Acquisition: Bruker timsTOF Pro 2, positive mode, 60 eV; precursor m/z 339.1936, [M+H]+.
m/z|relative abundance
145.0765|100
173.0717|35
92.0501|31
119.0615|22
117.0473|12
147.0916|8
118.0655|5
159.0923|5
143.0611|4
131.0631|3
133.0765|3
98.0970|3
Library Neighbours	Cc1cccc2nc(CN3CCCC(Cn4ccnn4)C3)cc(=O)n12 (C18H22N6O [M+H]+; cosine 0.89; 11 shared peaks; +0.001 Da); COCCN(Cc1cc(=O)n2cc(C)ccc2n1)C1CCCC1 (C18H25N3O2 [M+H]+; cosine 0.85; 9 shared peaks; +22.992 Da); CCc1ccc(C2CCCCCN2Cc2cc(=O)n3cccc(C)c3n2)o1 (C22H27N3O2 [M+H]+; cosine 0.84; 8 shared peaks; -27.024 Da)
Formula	C18H22N6O
Fragments	173.0717 C10H9N2O+, 145.0765 C9H9N2+, 119.0615 C7H7N2+
Groups	tertiary amine; pyridine; piperidine; pyrimidine
Smiles	c1cn(CC2CCN(Cc3cc(=O)n4c(C)cccc4n3)CC2)nn1
